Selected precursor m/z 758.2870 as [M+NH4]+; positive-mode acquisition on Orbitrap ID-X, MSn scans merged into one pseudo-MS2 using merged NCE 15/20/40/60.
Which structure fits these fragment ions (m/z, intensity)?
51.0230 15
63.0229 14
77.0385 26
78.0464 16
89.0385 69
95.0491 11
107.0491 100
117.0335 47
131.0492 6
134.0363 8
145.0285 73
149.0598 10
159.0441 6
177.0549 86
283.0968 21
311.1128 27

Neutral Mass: 740.2528
Precursor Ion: C34H48NO18+
Fragments: 177.0549 C10H9O3+, 145.0285 C9H5O2+, 107.0491 C7H7O+
Formula: C34H44O18
Class: Organooxygen compounds / Carbohydrates and carbohydrate conjugates
Groups: ester; phenol; alcohol; methoxy; glycoside; benzene ring
Smiles: COc1cc(C=CC(=O)OC(C)(C)C(OC2OC(CO)C(O)C(O)C2O)C(=O)OCc2ccc(OC3OC(CO)C(O)C(O)C3O)cc2)ccc1O
